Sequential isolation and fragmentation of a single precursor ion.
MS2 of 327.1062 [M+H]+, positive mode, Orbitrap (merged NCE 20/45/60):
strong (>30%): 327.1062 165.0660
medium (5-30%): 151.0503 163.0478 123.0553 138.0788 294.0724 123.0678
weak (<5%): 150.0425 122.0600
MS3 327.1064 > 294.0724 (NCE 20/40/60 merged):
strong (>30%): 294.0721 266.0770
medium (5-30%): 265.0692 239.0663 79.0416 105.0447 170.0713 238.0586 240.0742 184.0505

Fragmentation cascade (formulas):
C14H14F3N4O2+ -(CH5O)-> C13H9F3N4O+
{"formula": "C14H13F3N4O2", "smiles": "COc1cc(CNC(=O)c2cc(C(F)(F)F)nc(C)n2)ccn1"}
